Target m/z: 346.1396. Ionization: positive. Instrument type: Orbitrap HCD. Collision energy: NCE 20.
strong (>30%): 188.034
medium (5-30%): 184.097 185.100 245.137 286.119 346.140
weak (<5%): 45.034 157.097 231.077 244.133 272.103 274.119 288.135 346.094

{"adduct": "[M+H]+", "neutral_mass": "345.1325", "precursor_ion": "C17H20N3O5+", "fragments": "286.119 C15H16N3O3+; 188.034 C10H6NO3+; 45.034 C2H5O+", "formula": "C17H19N3O5", "rdbe": "10", "groups": "amide, imide, methoxy, benzene ring, piperazine", "smiles": "COCC(=O)N1CCN(C(=O)c2ccc3c(c2)C(=O)N(C)C3=O)CC1"}
